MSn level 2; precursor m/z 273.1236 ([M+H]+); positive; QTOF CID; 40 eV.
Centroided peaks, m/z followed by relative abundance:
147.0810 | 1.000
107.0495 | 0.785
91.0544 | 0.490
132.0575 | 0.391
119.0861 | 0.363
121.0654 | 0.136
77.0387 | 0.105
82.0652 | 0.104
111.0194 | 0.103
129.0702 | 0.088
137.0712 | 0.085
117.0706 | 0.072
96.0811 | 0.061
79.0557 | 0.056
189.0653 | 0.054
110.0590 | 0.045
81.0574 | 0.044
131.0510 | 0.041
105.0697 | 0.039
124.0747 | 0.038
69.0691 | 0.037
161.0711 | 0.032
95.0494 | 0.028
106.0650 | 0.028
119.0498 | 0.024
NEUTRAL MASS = 272.1161
PRECURSOR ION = C15H17N2O3+
FRAGMENTS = 147.0810 C10H11O+, 132.0575 C9H8O+, 121.0654 C8H9O+, 119.0861 C9H11+, 107.0495 C7H7O+, 91.0544 C7H7+, 82.0652 C5H8N+, 77.0387 C6H5+
DIAGNOSTIC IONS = 91.0544 = benzyl/tropylium, 77.0387 = phenyl
FORMULA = C15H16N2O3
RDBE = 9
GROUPS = amide; phenol; benzene ring
SMILES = O=C(CC(c1ccc(O)cc1)C1CC1)Nc1cnoc1
NAME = 3-cyclopropyl-3-(4-hydroxyphenyl)-N-(1,2-oxazol-4-yl)propanamide
